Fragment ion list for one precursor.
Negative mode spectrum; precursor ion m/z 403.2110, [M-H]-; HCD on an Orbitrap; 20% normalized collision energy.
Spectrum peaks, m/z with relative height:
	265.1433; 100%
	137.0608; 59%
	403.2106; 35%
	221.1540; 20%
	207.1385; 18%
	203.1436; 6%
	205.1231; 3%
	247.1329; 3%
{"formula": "C23H32O6", "smiles": "CC=CC=CC=CC(=O)OC1C=C(CO)C(O)(C(=O)O)C2(C)CCCC(C)(C)C12", "name": "Ustusoic acid A"}
